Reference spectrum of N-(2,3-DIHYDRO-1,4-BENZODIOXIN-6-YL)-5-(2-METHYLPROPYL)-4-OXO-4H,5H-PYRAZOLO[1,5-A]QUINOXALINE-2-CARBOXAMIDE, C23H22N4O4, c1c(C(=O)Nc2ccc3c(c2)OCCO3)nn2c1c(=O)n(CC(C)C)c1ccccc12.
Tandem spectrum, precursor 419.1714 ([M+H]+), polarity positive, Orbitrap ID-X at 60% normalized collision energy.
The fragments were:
<peaks>
230.056 (100)
286.119 (49)
212.046 (26) = C11H6N3O2+
156.056 (21) = C9H6N3+
268.108 (10) = C15H14N3O2+
184.051 (3) = C10H6N3O+
149.023 (3) = C8H5O3+
57.070 (3) = C4H9+
</peaks>
